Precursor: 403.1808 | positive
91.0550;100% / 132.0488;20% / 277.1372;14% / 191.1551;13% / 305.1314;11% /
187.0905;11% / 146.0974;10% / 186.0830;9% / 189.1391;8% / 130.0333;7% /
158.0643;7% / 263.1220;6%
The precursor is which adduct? [M+H]+
Candidate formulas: C18H31N2O4PS (-1.7 ppm), C11H28FN8O3PS (+2.1 ppm), C20H26N4O3S (+2.4 ppm), C17H30N4O3S2 (-6.0 ppm), C10H28ClN10O3P (-9.1 ppm); 121 CHNOPSFCl formulas within 10 ppm
Composition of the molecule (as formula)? C20H26N4O3S
Connectivity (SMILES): c1(NC(=O)CSCC(=O)N2CCCN(Cc3ccccc3)CC2)cc(C)on1
MS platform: Bruker timsTOF Pro 2
Energy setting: 40 eV
CCS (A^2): 190.2
